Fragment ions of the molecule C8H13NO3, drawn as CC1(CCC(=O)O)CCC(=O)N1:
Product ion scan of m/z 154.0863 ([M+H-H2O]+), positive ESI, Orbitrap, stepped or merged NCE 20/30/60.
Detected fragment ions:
154.0861 100
111.0802 32
109.0645 18
55.0540 16
84.0805 14
81.0695 14
79.0539 13
67.0539 10
93.0696 8
83.0852 7
97.0073 7
53.0383 6
41.0384 5
137.0595 5
44.0129 5
95.0489 4
65.0382 4
55.0176 4
